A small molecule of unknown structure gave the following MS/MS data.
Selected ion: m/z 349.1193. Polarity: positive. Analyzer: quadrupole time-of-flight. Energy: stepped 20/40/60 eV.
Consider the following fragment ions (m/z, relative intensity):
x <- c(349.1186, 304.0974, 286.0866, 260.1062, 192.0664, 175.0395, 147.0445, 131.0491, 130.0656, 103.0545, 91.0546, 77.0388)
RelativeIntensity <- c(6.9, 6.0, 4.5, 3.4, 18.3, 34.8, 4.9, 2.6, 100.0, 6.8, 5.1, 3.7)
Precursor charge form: [M+H]+
Identify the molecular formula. C20H16N2O4
Identify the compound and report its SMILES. O=C(Cc1c[nH]c2ccccc12)NCc1c(C(=O)O)oc2ccccc12
